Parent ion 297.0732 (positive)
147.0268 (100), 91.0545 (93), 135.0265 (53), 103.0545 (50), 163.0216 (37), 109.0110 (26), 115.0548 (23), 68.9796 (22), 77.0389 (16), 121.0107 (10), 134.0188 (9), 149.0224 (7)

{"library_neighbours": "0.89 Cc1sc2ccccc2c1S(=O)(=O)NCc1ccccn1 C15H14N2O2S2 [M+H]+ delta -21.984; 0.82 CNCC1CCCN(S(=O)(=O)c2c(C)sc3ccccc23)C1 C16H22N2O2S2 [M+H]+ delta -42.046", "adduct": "[M+H]+", "neutral_mass": "296.0653", "formula": "C13H16N2O2S2", "fragments": "147.0268 C9H7S+, 135.0265 C8H7S+, 77.0389 C6H5+", "smiles": "Cc1sc2ccccc2c1S(=O)(=O)N1CCC(N)C1", "instrument": "Bruker timsTOF Pro 2", "collision_energy": "60 eV", "ccs": "168.6"}
